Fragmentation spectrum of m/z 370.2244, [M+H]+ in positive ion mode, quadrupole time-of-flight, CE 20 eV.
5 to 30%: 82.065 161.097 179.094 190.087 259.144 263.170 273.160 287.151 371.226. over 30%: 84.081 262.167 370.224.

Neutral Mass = 369.2165
Precursor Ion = C20H28N5O2+
Fragments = 287.151 C15H19N4O2+, 262.167 C13H20N5O+, 190.087 C11H12NO2+, 179.094 C8H11N4O+, 161.097 C11H13O+, 84.081 C5H10N+, 82.065 C5H8N+
Diagnostic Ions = 84.081 = tetrahydropyridinium (piperidine type)
Formula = C20H27N5O2
Rdbe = 10
Groups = amide; methoxy; secondary amine; benzene ring; piperidine; pyrrolidine
Smiles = C1CC(c2ccccc2OC)N(C(=O)c2nnn(C3CCNCC3)c2C)C1
